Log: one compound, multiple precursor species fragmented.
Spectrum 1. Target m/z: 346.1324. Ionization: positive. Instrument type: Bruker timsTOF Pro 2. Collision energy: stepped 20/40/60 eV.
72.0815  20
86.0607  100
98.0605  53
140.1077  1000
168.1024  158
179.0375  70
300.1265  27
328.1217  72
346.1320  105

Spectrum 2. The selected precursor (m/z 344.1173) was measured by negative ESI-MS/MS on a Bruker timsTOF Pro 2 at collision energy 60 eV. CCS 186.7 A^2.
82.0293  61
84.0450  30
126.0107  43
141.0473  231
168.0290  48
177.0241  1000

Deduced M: 345.1251 from 346.1324 as [M+H]+, 345.1246 from 344.1173 as [M-H]-.
Formula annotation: C18H20ClN3O2. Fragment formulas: from the [M+H]+ precursor, 328.1217 C18H19ClN3O+; 179.0375 C9H8ClN2+; 168.1024 C9H14NO2+; 140.1077 C8H14NO+; 86.0607 C4H8NO+. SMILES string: CC(C)C(C(=O)Nc1ccc2c(Cl)cccc2n1)N1CCCC1=O. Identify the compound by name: N-(5-chloroquinolin-2-yl)-3-methyl-2-(2-oxopyrrolidin-1-yl)butanamide.
